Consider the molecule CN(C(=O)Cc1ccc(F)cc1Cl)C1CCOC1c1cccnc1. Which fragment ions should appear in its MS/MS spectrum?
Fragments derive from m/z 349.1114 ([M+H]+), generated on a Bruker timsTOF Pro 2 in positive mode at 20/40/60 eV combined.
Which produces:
[
79.042:0.03
80.050:0.04
103.055:0.03
120.082:0.03
121.066:0.03
130.066:0.07
131.051:0.12
133.053:0.02
143.007:0.13
148.077:0.79
149.109:0.03
161.109:0.03
179.119:0.12
349.112:1.00
]
CCS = 176.2
